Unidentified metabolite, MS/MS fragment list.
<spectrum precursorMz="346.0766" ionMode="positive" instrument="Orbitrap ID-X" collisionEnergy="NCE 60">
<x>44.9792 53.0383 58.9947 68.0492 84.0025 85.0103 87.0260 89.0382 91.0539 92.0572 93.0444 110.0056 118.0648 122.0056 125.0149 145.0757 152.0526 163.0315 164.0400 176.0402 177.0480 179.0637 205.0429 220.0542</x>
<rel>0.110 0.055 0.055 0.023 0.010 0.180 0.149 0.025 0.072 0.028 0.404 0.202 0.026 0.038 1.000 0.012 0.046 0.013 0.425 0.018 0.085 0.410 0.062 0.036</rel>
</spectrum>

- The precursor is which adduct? [M+H]+
- Identify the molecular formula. C17H16ClN3OS
- Deduced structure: CCc1nc(-n2cccc2)sc1C(=O)NCc1ccccc1Cl
